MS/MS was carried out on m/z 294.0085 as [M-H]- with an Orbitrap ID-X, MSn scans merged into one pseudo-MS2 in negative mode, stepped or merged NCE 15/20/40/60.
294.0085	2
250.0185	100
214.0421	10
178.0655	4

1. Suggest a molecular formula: C14H11Cl2NO2
2. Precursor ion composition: C14H10Cl2NO2-
3. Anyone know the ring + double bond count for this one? 9
4. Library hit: diclofenac
5. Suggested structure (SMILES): O=C(O)Cc1ccccc1Nc1c(Cl)cccc1Cl
